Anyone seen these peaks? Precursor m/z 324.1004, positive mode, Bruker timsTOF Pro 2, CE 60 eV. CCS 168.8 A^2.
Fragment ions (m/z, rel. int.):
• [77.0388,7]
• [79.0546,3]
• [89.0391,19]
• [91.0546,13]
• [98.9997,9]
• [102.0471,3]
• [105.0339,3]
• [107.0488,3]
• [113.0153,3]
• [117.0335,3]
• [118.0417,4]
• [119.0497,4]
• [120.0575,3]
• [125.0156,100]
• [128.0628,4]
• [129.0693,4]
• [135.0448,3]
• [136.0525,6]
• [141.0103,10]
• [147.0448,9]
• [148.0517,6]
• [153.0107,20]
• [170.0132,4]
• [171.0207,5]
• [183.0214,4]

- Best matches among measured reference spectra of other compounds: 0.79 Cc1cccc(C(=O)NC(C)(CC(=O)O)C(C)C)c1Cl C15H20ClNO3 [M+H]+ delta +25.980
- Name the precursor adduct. [M+H]+
- Exact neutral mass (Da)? 323.0924
- Give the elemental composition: C16H18ClNO4
- Give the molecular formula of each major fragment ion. 153.0107 C8H6ClO+, 125.0156 C7H6Cl+, 89.0391 C7H5+
- Groups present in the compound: imide, benzene ring, aryl chloride
- Structure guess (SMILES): CC1CC(=O)N(CCc2cc(Cl)c3c(c2)OCCCO3)C1=O
